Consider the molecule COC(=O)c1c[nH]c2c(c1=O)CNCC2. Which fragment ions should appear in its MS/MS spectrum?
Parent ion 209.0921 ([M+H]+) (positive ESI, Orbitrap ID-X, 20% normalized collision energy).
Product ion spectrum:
data <- data.frame(mz_array = c(195.076, 209.092, 177.066, 166.050, 180.065, 148.039),
  intensity_array = c(1.00, 0.42, 0.34, 0.25, 0.17, 0.04),
  label = c("C9H11N2O3+", "C10H13N2O3+", "C9H9N2O2+", "C8H8NO3+", "C9H10NO3+", "C8H6NO2+"))
